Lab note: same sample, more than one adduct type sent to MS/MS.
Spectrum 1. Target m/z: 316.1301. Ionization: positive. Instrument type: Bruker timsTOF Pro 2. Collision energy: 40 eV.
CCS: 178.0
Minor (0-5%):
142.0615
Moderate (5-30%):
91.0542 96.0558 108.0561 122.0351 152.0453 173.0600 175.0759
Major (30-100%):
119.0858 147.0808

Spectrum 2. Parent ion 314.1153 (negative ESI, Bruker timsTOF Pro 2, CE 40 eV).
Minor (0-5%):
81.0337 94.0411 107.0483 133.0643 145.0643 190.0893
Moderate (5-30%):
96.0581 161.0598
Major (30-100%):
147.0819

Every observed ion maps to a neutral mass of 315.1228 from 316.1301 as [M+H]+; 315.1226 from 314.1153 as [M-H]-.
{"formula": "C16H17N3O4", "fragments": "from the [M-H]- precursor, 161.0598 C10H9O2-, 147.0819 C10H11O-, 96.0581 C4H6N3-", "smiles": "Cc1cc2c(cc1C)C(C(=O)Nc1ccn(CC(=O)O)n1)CO2", "name": "2-[3-(5,6-dimethyl-2,3-dihydro-1-benzofuran-3-amido)-1H-pyrazol-1-yl]acetic acid"}
